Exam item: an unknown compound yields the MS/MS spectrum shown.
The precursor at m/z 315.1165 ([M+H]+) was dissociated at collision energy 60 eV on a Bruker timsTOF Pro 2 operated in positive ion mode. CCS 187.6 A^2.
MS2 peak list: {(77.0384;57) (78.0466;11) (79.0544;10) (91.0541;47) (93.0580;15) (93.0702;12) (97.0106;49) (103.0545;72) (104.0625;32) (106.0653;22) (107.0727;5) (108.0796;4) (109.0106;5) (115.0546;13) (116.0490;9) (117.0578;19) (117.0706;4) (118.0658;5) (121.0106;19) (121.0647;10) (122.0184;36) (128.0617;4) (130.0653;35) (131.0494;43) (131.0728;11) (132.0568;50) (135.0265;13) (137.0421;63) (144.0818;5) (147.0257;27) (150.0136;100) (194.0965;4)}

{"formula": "C17H18N2O2S", "smiles": "c1(C2CC2C(=O)Nc2cccc(C(N)=O)c2C)ccc(C)s1", "name": "2-methyl-3-[2-(5-methylthiophen-2-yl)cyclopropaneamido]benzamide"}
